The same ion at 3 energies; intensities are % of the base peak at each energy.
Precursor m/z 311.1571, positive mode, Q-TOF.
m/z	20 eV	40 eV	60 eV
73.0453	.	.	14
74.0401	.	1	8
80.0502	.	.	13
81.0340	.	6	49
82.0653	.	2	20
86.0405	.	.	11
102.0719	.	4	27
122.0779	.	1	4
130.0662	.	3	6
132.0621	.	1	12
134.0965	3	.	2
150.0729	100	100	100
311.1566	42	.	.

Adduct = [M+H]+
Fragments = 150.0729 C6H10F2NO+, 132.0621 C6H8F2N+, 102.0719 C5H9FN+, 86.0405 C4H5FN+, 82.0653 C5H8N+, 81.0340 C5H5O+, 73.0453 C4H6F+
Formula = C16H20F2N2O2
Smiles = O=C(CN1CC(F)(F)CC1CO)N1CCc2ccccc2C1
